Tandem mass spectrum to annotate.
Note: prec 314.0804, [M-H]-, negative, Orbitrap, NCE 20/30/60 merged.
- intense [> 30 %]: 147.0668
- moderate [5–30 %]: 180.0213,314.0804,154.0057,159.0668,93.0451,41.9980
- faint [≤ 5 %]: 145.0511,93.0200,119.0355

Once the [M-H]- adduct is accounted for, M = 314.0804 + 1.0073 = 315.0877 Da.
Mass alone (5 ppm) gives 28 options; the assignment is C15H14ClN5O, error -3.2 ppm, RDBE 11.
Annotated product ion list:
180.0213 C9H7ClNO-, loss of C6H6N4
159.0668 C8H7N4-, loss of C7H6ClNO
154.0057 C7H5ClNO-, loss of C8H8N4
147.0668 C7H7N4-, loss of C8H6ClNO
145.0511 C7H5N4-, loss of C8H8ClNO
41.9980 CNO-, loss of C14H13ClN4; cyanate
ID: O=C(NCCCc1cnc2ncnn2c1)c1cccc(Cl)c1  FORMULA: C15H14ClN5O
